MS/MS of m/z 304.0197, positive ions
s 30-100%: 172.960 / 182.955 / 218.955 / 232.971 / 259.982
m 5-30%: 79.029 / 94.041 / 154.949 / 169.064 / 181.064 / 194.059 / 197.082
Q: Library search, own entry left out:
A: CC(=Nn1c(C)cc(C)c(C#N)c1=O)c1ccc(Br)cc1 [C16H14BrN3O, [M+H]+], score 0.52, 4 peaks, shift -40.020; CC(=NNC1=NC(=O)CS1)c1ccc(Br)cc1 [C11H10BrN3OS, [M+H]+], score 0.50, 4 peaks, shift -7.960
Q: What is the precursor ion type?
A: [M+H]+
Q: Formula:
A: C12H10BrN5
Q: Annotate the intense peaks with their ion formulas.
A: 197.082 C11H9N4+; 194.059 C11H6N4+; 154.949 C6H4Br+
Q: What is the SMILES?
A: CNc1ncnc2c1cnn2-c1cccc(Br)c1
Q: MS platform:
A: Orbitrap ID-X
Q: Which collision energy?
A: 60% (normalized)
